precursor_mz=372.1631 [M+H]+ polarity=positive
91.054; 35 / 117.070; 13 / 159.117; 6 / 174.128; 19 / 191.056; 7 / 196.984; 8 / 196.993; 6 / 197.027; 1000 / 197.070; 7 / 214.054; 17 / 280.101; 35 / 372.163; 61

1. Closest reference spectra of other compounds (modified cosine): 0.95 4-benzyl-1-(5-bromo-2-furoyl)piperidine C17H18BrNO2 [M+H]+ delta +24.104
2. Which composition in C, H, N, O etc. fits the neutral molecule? C21H25NO3S
3. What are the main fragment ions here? 280.101 C14H18NO3S+; 197.027 C9H9O3S+; 91.054 C7H7+
4. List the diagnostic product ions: 91.054 = benzyl/tropylium
5. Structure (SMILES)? Cc1ccc(S(C)(=O)=O)cc1C(=O)N1CCCCC1Cc1ccccc1
6. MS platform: Orbitrap ID-X
7. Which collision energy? NCE 30%
